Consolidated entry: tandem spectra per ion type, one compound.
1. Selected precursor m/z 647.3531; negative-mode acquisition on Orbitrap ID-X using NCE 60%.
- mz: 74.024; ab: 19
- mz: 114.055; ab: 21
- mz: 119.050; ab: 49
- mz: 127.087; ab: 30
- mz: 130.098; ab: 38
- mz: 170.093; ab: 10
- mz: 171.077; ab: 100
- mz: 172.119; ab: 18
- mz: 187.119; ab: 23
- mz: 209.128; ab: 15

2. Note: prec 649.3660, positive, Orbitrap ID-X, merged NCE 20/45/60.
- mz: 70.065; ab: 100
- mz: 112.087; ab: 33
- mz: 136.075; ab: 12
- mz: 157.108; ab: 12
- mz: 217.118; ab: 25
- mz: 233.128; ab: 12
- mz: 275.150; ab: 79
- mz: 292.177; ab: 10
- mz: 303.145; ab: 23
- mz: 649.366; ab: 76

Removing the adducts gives 648.3604 from 647.3531 as [M-H]-; 648.3587 from 649.3660 as [M+H]+.
Write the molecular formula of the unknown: C30H48N8O8
Key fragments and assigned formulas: from the [M-H]- precursor, 114.055 C5H8NO2-, 74.024 C2H4NO2-
Assign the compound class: Polypeptides
Structural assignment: CC(C)CC(NC(=O)C(Cc1ccc(O)cc1)NC(=O)C(N)CCCN=C(N)N)C(=O)N1CCCC1C(=O)NC(C(=O)O)C(C)O
Annotated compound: proctolin
